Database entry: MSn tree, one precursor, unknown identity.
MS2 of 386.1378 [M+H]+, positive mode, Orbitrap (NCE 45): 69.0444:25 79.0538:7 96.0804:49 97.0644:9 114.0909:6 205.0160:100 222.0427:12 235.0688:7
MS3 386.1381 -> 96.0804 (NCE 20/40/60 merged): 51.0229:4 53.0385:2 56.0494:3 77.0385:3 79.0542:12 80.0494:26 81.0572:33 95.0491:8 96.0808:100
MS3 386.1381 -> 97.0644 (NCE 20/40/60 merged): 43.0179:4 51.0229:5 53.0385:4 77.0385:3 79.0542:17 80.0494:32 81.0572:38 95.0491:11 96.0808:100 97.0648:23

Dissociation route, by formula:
C19H21ClN5O2+ -(C13H11ClN4O2)-> C6H10N+
C19H21ClN5O2+ -(C13H12ClN5O)-> C6H9O+
Neutral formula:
C19H20ClN5O2
Predicted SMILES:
O=C(NC1CC(Cn2ccnc2)CC1O)c1cn[nH]c1-c1ccc(Cl)cc1
